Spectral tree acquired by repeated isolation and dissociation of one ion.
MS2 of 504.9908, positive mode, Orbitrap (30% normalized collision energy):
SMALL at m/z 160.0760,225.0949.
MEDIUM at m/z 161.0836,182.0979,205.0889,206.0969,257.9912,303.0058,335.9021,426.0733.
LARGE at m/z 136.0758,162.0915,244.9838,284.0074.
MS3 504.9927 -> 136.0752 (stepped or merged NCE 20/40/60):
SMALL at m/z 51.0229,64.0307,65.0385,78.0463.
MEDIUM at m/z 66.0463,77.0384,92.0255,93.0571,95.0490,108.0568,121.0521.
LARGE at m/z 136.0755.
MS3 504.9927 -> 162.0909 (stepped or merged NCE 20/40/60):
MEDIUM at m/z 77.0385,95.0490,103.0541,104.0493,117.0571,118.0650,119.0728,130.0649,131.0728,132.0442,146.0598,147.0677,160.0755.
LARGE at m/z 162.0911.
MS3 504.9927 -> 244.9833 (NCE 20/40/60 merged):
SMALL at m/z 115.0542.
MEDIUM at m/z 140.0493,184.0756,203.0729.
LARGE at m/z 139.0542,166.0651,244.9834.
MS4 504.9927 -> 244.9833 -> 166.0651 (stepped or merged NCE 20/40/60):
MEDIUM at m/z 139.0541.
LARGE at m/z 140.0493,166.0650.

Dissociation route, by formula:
C22H20Br2FN2O+ -(C14H10Br2FN)-> C8H10NO+
C22H20Br2FN2O+ -(C12H8Br2FN)-> C10H12NO+
C22H20Br2FN2O+ -(C10H12BrFNO)-> C12H8BrN+
What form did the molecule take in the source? [M+H]+. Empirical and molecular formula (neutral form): C22H19Br2FN2O. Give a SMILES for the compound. COc1cccc(NCC(F)Cn2c3ccc(Br)cc3c3cc(Br)ccc32)c1. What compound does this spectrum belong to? P7C3-A20.
